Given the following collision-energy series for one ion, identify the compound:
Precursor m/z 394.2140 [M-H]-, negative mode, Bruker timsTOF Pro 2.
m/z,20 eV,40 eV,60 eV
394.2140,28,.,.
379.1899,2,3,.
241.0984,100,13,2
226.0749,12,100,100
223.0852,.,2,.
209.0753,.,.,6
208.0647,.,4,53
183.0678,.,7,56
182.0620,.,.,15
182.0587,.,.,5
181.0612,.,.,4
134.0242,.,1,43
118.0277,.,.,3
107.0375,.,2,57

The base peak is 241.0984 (C14H13N2O2-) when the collision energy is low and 226.0749 (C13H10N2O2-) when it is high.
{"fragments": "241.0984 C14H13N2O2-; 226.0749 C13H10N2O2-; 208.0647 C13H8N2O-; 183.0678 C12H9NO-; 182.0620 C12H8NO-; 107.0375 C6H5NO-", "formula": "C23H29N3O3", "smiles": "COc1ccc(Nc2ccccc2C(=O)NCCC(=O)N2CCCCCC2)cc1"}
